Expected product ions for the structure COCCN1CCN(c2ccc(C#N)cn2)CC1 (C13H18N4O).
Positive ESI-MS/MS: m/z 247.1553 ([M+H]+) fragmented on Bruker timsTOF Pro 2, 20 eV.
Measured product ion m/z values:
x 102.092; i 85; ann C5H12NO+
x 146.072; i 1000; ann C8H8N3+
x 172.088; i 374; ann C10H10N3+
x 174.103; i 23; ann C10H12N3+
x 186.091; i 22
x 215.130; i 114; ann C12H15N4+
x 247.156; i 627; ann C13H19N4O+
